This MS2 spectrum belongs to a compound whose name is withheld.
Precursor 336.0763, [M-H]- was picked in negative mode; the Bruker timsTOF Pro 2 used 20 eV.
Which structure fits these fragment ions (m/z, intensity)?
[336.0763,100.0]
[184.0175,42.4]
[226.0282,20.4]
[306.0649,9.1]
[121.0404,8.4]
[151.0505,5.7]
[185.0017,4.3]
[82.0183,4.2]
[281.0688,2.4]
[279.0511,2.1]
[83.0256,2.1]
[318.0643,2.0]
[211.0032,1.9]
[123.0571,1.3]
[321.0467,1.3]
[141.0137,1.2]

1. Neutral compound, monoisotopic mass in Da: 337.0829
2. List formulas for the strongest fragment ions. 306.0649 C14H13ClN3O3-, 226.0282 C10H9ClNO3-, 184.0175 C8H7ClNO2-, 151.0505 C7H7N2O2-, 121.0404 C6H5N2O-
3. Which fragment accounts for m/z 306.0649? C14H13ClN3O3-
4. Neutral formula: C15H16ClN3O4
5. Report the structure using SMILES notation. COc1ccc(C(=O)NC2COCC2Oc2cn[nH]c2)cc1Cl
